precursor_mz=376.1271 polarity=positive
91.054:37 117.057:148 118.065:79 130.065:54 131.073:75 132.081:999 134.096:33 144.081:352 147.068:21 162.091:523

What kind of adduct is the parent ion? [M+H]+. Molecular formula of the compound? C19H16F3N3O2. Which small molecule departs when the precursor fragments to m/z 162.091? C9H5F3N2O. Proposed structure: OCC1CN(Cc2nc(-c3cccc(C(F)(F)F)c3)no2)c2ccccc21. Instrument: Orbitrap ID-X. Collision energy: NCE 60%.
